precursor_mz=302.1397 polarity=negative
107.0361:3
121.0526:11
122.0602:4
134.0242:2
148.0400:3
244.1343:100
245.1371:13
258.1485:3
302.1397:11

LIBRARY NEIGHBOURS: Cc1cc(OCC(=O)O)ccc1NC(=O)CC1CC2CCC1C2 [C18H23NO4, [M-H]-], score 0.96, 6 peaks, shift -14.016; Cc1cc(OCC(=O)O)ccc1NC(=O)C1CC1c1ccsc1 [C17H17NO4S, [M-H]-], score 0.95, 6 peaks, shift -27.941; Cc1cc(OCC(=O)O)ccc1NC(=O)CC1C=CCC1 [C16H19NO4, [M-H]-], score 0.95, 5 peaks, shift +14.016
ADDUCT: [M-H]-
CANDIDATE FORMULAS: C17H21NO4 (-0.3 ppm), C15H23F2NOS (+0.4 ppm), C9H23ClFN5O3 (-1.2 ppm), C18H17N5 (-4.7 ppm), C15H26FNS2 (-6.9 ppm); 23 CHNOPSFCl formulas within 10 ppm
FORMULA: C17H21NO4
FRAGMENTS: 244.1343 C15H18NO2-; 148.0400 C8H6NO2-; 122.0602 C7H8NO-
RDBE: 8
SMILES: Cc1cc(OCC(=O)O)ccc1NC(=O)CC1=CCCCC1
INSTRUMENT: Bruker timsTOF Pro 2
COLLISION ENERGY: stepped 20/40/60 eV
CCS: 248.4
